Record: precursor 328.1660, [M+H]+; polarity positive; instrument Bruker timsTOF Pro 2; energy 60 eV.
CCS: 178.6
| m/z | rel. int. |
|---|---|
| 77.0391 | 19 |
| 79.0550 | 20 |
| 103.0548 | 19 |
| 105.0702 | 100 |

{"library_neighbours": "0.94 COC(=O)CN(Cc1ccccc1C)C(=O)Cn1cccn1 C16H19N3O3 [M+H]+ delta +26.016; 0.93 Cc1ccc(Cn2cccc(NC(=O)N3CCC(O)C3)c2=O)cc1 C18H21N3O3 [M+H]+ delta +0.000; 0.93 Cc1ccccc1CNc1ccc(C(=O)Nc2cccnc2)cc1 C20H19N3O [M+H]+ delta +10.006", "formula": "C18H21N3O3", "precursor_ion": "C18H22N3O3+", "smiles": "Cc1ccc(CN2C(=O)CCC2C(=O)NCc2cc(C)on2)cc1"}
